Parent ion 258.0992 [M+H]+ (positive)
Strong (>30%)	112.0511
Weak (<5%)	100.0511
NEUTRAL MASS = 257.0913
CANDIDATE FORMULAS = C12H11N5O2 (+2.5 ppm), C10H16N3O3P (-3.9 ppm), C9H15ClF3N3 (+4.9 ppm), C7H11F4N5O (+7.6 ppm), C8H17ClFN3O3 (-9.0 ppm); 18 CHNOPSFCl formulas within 10 ppm
FORMULA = C12H11N5O2
FRAGMENTS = 112.0511 C4H6N3O+; 100.0511 C3H6N3O+
SMILES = Cn1cnn(Cc2nc(-c3ccccc3)no2)c1=O
INSTRUMENT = Bruker timsTOF Pro 2
COLLISION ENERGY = 40 eV
CCS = 154.9
